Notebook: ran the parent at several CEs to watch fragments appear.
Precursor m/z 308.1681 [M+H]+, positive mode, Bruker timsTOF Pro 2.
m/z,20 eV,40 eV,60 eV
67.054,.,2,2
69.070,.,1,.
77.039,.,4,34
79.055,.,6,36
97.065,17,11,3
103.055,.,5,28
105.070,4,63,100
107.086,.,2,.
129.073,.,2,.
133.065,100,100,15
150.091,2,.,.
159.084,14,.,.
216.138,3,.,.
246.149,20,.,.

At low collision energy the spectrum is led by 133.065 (C9H9O+); at high energy, 105.070 (C8H9+) takes over.
fragments: 246.149 C15H20NO2+, 159.084 C8H15OS+, 133.065 C9H9O+, 105.070 C8H9+, 103.055 C8H7+, 97.065 C6H9O+, 79.055 C6H7+, 77.039 C6H5+
formula: C17H25NO2S
smiles: CCSC1(CNC(=O)c2c(C)cccc2C)CCOCC1
